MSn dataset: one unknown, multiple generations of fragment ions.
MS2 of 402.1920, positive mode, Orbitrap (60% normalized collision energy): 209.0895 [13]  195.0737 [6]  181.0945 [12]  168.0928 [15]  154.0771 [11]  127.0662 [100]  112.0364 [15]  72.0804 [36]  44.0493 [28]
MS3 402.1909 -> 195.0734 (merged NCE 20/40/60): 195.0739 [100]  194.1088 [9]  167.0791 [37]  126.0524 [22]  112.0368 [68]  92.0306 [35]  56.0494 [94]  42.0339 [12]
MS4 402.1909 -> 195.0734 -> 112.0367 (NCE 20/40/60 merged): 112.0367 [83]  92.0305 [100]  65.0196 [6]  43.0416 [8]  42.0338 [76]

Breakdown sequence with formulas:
C18H24F4N5O+ -(C8H15F2N3O)-> C10H9F2N2+
1. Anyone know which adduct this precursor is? [M+H]+
2. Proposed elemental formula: C18H23F4N5O
3. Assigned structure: CCc1ncnc(N2CC3CN(C4CCN(CC(F)(F)F)C4=O)CC3C2)c1F
